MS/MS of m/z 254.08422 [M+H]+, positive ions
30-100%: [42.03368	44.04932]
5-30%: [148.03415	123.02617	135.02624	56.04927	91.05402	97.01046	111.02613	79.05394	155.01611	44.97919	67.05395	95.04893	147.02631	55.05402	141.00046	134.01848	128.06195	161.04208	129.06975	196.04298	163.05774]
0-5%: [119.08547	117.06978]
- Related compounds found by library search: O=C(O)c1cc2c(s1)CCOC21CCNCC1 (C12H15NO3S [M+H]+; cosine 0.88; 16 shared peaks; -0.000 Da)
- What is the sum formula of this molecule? C12H15NO3S
- Identify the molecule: 4',5'-dihydrospiro[piperidine-4,7'-thieno[2,3-c]pyran]-2'-carboxylic acid
- Proposed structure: O=C(O)c1cc2c(s1)C1(CCNCC1)OCC2
- Instrument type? Orbitrap ID-X
- Energy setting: NCE 60
